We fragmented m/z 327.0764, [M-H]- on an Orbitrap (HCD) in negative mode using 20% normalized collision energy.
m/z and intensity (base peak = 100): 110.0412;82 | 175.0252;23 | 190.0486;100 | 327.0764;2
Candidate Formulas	C11H18ClFN2O6 (-0.2 ppm), C15H12F4N2O2 (+0.6 ppm), C20H15ClF2 (+2.0 ppm), C10H10F2N8O3 (-2.2 ppm); 41 CHNOPSFCl formulas within 5 ppm
Formula	C15H12F4N2O2
Precursor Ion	C15H11F4N2O2-
Groups	methoxy, urea, benzene ring, trifluoromethyl, aryl fluoride
Smiles	COc1ccc(C(F)(F)F)cc1NC(=O)Nc1ccccc1F
